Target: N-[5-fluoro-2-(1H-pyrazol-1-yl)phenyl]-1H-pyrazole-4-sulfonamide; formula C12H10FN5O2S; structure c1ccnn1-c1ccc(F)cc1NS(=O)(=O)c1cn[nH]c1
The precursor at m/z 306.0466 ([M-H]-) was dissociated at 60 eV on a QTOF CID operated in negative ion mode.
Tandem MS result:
peak 65.0141 6 C3HN2-; peak 66.0213 5 C3H2N2-;
peak 67.0301 62 C3H3N2-; peak 82.0171 12;
peak 114.0348 5; peak 115.0299 3;
peak 120.0242 3 C2H6N3OS-; peak 129.0464 5;
peak 129.9839 3; peak 130.9912 3 C3H3N2O2S-;
peak 134.0415 5; peak 135.0360 5;
peak 139.0305 2 C9H3N2-; peak 148.0443 5;
peak 149.0516 13; peak 159.0360 3;
peak 173.0403 12; peak 174.0471 100 C9H5FN3-
